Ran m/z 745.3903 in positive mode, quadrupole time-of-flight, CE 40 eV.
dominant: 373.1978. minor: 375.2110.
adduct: [2M+H]+
formula: C18H24N6O3
fragments: 373.1978 C18H25N6O3+
